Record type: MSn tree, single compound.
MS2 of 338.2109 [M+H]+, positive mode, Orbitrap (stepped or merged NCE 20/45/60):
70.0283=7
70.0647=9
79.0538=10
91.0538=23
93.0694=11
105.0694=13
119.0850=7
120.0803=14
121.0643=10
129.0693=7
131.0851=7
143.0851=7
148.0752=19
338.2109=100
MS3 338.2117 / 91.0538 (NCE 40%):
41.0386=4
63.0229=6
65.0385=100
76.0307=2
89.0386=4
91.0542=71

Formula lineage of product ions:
C22H28NO2+, minus C15H21NO2 gives C7H7+
{"formula": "C22H27NO2", "class": "Lipids and lipid-like molecules > Steroids and steroid derivatives > Estrane steroids", "name": "Danatrol", "smiles": "C#CC1(O)CCC2C3CCC4=Cc5oncc5CC4(C)C3CCC21C"}
